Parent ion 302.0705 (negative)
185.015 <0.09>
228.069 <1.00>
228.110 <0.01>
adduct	[M-H]-
formula	C12H17NO6S
precursor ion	C12H16NO6S-
fragments	228.069 C10H14NO3S-; 185.015 C7H7NO3S-
rdbe	5
smiles	Cc1cc(S(=O)(=O)NOCC(=O)O)ccc1OC(C)C
instrument	Orbitrap ID-X
collision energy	NCE 20%
